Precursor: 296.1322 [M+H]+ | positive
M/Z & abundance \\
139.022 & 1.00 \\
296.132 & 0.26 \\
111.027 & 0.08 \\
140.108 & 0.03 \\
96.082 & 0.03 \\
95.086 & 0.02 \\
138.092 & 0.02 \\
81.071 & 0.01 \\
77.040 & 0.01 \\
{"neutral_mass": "295.1242", "formula": "C15H21NO3S", "smiles": "Cc1scc(C(=O)N2CCCC(CCC(=O)O)C2)c1C", "instrument": "Bruker timsTOF Pro 2", "collision_energy": "20/40/60 eV combined", "ccs": "166.2"}
